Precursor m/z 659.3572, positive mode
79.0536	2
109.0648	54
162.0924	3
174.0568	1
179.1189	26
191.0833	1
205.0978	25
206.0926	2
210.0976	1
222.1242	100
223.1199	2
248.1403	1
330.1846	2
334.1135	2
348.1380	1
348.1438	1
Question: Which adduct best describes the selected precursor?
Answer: [2M+H]+
Question: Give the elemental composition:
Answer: C18H23N3O3
Question: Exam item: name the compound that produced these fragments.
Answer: N-methyl-3-[2-({[1-(5-methylfuran-2-yl)ethyl]carbamoyl}amino)ethyl]benzamide
Question: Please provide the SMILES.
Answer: CNC(=O)c1cccc(CCNC(=O)NC(C)c2ccc(C)o2)c1
Question: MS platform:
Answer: Bruker timsTOF Pro 2
Question: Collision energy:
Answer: 40 eV
Question: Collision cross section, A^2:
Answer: 245.3
